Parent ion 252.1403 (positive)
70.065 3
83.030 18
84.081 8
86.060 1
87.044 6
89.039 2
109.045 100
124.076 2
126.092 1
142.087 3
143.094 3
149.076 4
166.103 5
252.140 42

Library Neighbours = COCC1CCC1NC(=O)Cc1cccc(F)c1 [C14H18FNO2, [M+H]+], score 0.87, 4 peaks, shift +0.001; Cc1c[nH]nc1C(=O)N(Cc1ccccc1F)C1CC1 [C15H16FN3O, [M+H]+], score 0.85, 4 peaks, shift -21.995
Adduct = [M+H]+
Candidate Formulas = C11H19F2NO3 (-1.1 ppm), C14H18FNO2 (+3.5 ppm), C7H15F2N7O (+9.6 ppm); 8 CHNOPSFCl formulas within 10 ppm
Formula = C14H18FNO2
Fragments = 166.103 C10H13FN+, 149.076 C10H10F+, 143.094 C7H13NO2+, 109.045 C7H6F+, 87.044 C4H7O2+, 84.081 C5H10N+
Smiles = C(CCC(=O)O)N(Cc1cccc(F)c1)C1CC1
Name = 4-{cyclopropyl[(3-fluorophenyl)methyl]amino}butanoic acid
Instrument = Bruker timsTOF Pro 2
Collision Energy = 20/40/60 eV combined
Ccs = 152.5
